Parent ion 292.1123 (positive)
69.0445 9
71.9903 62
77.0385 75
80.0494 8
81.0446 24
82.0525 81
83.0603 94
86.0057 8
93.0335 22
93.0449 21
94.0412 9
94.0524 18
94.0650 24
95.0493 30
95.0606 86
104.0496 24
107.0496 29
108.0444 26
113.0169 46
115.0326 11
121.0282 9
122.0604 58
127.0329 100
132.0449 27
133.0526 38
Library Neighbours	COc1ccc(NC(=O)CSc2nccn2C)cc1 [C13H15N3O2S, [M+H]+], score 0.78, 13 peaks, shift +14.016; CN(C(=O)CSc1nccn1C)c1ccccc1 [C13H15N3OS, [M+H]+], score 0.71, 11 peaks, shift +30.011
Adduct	[M+H]+
Neutral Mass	291.1041
Formula	C14H17N3O2S
Fragments	127.0329 C5H7N2S+; 83.0603 C4H7N2+; 82.0525 C4H6N2+
Diagnostic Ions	77.0385 = phenyl
Groups	amide, thioether, benzene ring, imidazole
Smiles	CCOc1ccc(NC(=O)CSc2nccn2C)cc1
Name	N-(4-ethoxyphenyl)-2-[(1-methyl-1H-imidazol-2-yl)sulfanyl]acetamide
Instrument	Bruker timsTOF Pro 2
Collision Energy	60 eV
Ccs	169.9
